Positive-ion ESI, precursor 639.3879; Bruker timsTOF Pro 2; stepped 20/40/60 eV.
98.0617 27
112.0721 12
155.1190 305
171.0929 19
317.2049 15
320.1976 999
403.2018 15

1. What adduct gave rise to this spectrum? [2M+H]+
2. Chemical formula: C17H25N3O3
3. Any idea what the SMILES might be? COc1cccc(NC(=O)CCN(C)C2CCC(=O)N(C)C2)c1
